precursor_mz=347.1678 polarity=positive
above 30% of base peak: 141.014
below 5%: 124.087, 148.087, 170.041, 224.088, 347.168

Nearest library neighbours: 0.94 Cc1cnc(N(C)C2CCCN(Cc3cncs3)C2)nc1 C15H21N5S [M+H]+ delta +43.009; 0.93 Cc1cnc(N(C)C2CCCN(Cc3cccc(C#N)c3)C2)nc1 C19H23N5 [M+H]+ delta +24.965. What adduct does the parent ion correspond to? [M+H]+. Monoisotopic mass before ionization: 346.1605. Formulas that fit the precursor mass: C18H20F2N4O (0.0 ppm), C10H27N4O7P (-3.5 ppm), C14H27N4O2PS (+3.7 ppm); 29 CHNOPSFCl formulas within 5 ppm. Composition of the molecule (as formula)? C18H20F2N4O. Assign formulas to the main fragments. 148.087 C8H10N3+, 141.014 C7H3F2O+, 124.087 C6H10N3+. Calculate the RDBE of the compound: 10. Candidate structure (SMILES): Cc1cnc(N(C)C2CCCN(C(=O)c3c(F)cccc3F)C2)nc1. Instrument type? Orbitrap ID-X. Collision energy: NCE 60.
